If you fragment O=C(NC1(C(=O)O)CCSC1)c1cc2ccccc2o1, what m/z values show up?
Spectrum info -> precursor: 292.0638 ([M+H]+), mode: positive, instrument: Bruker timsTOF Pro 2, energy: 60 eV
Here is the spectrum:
Moderate, 5-30% at m/z 85.0116.
Major, above 30% of base peak at m/z 89.0395, 145.0292.
CCS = 162.8
